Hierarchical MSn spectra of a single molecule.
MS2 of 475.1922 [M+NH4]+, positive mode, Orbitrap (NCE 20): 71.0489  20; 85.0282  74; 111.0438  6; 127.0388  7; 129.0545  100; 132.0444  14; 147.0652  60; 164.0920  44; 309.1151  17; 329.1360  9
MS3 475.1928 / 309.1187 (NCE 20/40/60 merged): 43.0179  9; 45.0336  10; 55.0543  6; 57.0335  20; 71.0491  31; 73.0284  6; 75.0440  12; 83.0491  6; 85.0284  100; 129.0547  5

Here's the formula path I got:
C20H31N2O11+, minus C8H10N2O2 gives C12H21O9+
{"formula": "C20H27NO11", "smiles": "CC1OC(OC2C(OC(C#N)c3ccc(O)cc3)OC(CO)C(O)C2O)C(O)C(O)C1O"}
